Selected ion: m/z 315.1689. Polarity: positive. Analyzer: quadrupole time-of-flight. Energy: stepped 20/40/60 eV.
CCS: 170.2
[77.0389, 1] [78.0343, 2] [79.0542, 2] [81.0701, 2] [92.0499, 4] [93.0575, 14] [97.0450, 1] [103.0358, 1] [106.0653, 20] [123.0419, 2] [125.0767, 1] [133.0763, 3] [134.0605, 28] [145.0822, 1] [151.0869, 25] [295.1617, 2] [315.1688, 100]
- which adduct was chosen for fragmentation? [M+H]+
- Best-fit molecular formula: C16H21F3N2O
- Major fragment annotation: 151.0869 C8H11N2O+; 134.0605 C8H8NO+; 106.0653 C7H8N+; 93.0575 C6H7N+; 92.0499 C6H6N+
- Structure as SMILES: O=C(CCc1cccnc1)NC1CCCCC1CC(F)(F)F
